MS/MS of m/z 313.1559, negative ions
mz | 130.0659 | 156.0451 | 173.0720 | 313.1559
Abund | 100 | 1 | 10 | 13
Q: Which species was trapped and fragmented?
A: [M-H]-
Q: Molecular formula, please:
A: C18H22N2O3
Q: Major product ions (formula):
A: 173.0720 C10H9N2O-, 130.0659 C9H8N-
Q: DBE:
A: 9
Q: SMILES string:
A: N#CCc1ccccc1CC(=O)NC1CC(O)C12CCOCC2
Q: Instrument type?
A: Bruker timsTOF Pro 2
Q: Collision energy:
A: stepped 20/40/60 eV
Q: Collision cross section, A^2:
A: 172.3
